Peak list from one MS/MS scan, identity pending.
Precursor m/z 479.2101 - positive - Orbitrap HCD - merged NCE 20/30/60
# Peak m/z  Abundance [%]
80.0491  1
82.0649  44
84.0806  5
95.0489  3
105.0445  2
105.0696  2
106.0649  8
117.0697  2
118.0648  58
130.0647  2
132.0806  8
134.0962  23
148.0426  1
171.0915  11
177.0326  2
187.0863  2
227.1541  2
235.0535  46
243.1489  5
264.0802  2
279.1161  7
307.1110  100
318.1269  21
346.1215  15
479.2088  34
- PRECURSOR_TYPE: [M+H]+
- Formula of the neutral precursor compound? C26H30N4O3S
- Suggested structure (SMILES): Cc1nn(-c2ccccc2)c(C)c1S(=O)(=O)N1CCC(C(=O)N2CCc3ccccc3C2)CC1
- Assigned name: 2-{1-[(3,5-DIMETHYL-1-PHENYL-1H-PYRAZOL-4-YL)SULFONYL]PIPERIDINE-4-CARBONYL}-1,2,3,4-TETRAHYDROISOQUINOLINE
